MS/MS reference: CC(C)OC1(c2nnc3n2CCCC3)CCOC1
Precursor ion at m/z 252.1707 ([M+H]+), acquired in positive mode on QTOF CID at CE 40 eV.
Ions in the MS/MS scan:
82.041(80) 87.044(117) 122.072(114) 123.079(66) 124.087(1000)
150.067(67) 150.103(266) 162.104(75) 164.083(509) 164.119(433)
192.114(366) 210.124(96)
